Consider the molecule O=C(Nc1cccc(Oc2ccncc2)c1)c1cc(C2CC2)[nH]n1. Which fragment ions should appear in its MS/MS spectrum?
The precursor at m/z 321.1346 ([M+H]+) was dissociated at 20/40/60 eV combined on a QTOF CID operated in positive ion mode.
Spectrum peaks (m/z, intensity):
(321.1356 100) (135.0559 85) (187.0872 52) (77.0389 23) (213.0663 20) (96.0449 14) (185.0711 4) (115.0548 3)
Collision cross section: 187.9
